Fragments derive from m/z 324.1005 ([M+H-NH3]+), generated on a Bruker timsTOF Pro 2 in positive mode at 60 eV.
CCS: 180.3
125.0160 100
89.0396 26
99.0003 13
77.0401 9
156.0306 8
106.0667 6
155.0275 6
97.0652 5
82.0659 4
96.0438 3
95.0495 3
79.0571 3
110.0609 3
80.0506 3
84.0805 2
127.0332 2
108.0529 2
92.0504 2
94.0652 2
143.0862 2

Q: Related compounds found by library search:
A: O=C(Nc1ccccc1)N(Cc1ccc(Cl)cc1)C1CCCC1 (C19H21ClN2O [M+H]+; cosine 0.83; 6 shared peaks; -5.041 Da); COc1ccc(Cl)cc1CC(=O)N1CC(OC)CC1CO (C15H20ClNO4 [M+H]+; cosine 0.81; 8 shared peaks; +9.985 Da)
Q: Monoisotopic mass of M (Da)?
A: 340.1190
Q: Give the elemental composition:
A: C16H21ClN2O4
Q: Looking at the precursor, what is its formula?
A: C16H19ClNO4+
Q: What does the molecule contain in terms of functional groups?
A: amide, benzene ring, aryl chloride
Q: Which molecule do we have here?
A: 4-{[2-(4-chloro-2-methylphenoxy)acetamido]methyl}oxane-4-carboxamide
Q: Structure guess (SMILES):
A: Cc1cc(Cl)ccc1OCC(=O)NCC1(C(N)=O)CCOCC1
